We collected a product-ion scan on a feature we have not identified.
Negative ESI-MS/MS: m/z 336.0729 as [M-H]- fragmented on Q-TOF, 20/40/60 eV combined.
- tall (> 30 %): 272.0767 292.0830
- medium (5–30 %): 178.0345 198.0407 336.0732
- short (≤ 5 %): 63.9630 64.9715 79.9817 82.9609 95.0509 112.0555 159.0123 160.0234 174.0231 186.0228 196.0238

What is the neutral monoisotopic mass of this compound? 337.0796. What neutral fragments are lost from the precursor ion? CO2 (carbon dioxide) to 292.0830. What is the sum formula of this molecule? C13H17F2NO5S. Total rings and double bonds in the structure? 5. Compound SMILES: Cc1oc(C)c(S(=O)(=O)NCC2CCCC2(F)F)c1C(=O)O.
